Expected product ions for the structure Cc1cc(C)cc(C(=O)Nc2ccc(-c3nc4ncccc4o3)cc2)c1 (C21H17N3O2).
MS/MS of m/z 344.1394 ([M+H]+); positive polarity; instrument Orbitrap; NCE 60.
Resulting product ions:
m/z: 79.0538 94.0283 103.0539 105.0695 123.0801 133.0644 133.0757 185.0708 211.0741 212.0819 213.0658 344.1396
Abundance: 5.0 9.6 2.8 27.2 21.4 72.7 12.5 8.5 8.2 2.5 100.0 4.2
ion: [C6H7+] - [C8H7+] [C8H9+] - [C9H9O+] - - - [C12H10N3O+] - [C21H18N3O2+]
